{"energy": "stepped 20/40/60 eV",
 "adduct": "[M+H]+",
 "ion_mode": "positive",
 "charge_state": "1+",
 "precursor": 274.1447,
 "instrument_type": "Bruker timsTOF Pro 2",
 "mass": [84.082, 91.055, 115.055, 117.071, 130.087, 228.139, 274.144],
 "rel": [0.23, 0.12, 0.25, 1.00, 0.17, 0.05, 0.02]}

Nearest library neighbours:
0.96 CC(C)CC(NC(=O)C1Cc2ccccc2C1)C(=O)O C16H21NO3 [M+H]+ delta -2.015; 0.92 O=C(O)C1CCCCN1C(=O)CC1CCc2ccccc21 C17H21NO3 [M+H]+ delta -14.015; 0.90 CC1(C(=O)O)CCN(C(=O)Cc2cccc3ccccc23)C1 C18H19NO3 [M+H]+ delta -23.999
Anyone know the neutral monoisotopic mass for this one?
273.1365
Formulas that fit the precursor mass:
C16H19NO3 (+3.4 ppm), C10H21F2NO5 (-5.0 ppm), C10H20N5O2P (+7.2 ppm); 15 CHNOPSFCl formulas within 10 ppm
From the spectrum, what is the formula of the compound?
C16H19NO3
Which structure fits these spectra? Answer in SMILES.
O=C(NC1(C(=O)O)CCCC1)C1CCc2ccccc21
